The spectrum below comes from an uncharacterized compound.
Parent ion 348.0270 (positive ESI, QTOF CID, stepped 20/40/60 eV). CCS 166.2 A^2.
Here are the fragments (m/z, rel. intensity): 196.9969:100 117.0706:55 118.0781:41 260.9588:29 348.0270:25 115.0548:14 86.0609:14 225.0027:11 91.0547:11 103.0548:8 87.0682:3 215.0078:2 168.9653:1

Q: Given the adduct [M+H]+, what is the neutral mass? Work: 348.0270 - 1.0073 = 347.0197 Da.
The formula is C13H18BrNO3S (+1.9 ppm, RDBE 5).
Diagnostic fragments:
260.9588 C9H10BrO2S+, loss of morpholine (C4H9NO)
196.9969 C9H10Br+, loss of C4H9NO3S
118.0781 C9H10+, loss of C4H9BrNO3S
117.0706 C9H9+, loss of C4H10BrNO3S
115.0548 C9H7+, loss of C4H12BrNO3S
86.0609 C4H8NO+, loss of C9H11BrO2S
Result: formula C13H18BrNO3S, SMILES S(=O)(=O)(c1c(C)cc(C)c(Br)c1C)N1CCOCC1
